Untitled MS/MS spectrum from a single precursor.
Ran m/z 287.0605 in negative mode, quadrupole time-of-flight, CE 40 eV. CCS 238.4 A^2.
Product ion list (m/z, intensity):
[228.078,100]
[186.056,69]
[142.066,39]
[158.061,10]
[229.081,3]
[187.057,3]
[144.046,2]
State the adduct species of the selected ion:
[M-H]-
Formula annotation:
C13H12N4O2S
Molecular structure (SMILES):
O=C(CN1CCc2ccccc2C1=O)Nc1nncs1
